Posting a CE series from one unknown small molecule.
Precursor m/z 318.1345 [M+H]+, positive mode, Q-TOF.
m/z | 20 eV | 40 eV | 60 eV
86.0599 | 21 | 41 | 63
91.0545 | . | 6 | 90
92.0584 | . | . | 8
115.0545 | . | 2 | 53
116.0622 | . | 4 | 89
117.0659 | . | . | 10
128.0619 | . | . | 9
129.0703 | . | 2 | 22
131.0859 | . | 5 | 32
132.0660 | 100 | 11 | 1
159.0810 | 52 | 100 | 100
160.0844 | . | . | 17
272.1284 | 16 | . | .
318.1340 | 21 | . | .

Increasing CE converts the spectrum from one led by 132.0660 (C5H10NO3+) to one led by 159.0810 (C11H11O+).
fragments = 272.1284 C16H18NO3+; 159.0810 C11H11O+; 132.0660 C5H10NO3+; 131.0859 C10H11+; 129.0703 C10H9+; 116.0622 C9H8+; 115.0545 C9H7+; 86.0599 C4H8NO+
formula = C17H19NO5
smiles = Cc1ccc2c(CC(=O)N3CCOCC3C(=O)O)coc2c1C
